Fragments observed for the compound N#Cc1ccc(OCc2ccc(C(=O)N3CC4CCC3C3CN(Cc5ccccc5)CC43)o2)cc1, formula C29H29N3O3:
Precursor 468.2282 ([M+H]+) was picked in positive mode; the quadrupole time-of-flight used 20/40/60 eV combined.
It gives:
81.034:4 91.055:29 231.151:6 258.137:2 259.145:10 350.200:47 468.230:100
CCS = 207.2
